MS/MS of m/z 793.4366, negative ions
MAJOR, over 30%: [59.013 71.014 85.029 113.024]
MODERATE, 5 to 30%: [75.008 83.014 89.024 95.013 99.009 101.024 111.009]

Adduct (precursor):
[M-H]-
Mass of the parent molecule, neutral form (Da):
794.4453
Assigned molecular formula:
C42H66O14
Give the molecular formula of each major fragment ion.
113.024 C5H5O3-; 111.009 C5H3O3-; 101.024 C4H5O3-; 95.013 C5H3O2-; 89.024 C3H5O3-; 85.029 C4H5O2-; 71.014 C3H3O2-; 59.013 C2H3O2-
What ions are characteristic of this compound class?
113.024 = hexuronic-acid or hexose ring fragment, 59.013 = acetate or sugar cross-ring ion
NP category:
Terpenoids > Triterpenoids > Oleanane triterpenoids
In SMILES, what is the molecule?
CC1(C)CCC2(C(=O)O)CCC3(C)C(=CCC4C5(C)CCC(OC6OC(C(=O)O)C(O)C(OC7OC(CO)C(O)C(O)C7O)C6O)C(C)(C)C5CCC43C)C2C1
What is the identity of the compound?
Calenduloside G
Usual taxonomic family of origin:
Araliaceae
Instrument:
Orbitrap ID-X
Which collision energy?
60% (normalized)
